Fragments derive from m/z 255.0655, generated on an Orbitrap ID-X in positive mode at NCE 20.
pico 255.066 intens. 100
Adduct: [M+H]+
Formula: C15H10O4
